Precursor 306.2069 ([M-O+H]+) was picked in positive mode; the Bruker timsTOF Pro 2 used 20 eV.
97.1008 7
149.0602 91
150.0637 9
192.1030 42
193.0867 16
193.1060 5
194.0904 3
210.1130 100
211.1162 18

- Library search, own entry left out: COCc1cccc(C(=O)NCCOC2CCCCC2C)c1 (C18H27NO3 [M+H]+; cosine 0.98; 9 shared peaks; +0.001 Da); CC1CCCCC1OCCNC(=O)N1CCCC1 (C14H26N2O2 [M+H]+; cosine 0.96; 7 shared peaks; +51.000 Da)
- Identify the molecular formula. C18H27NO4
- Which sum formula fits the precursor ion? C18H28NO3+
- Label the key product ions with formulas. 210.1130 C11H16NO3+, 192.1030 C11H14NO2+, 149.0602 C9H9O2+
- Inferred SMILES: COc1ccc(CN(C(=O)C2CCOC2)C(C)(C)C)c(OC)c1
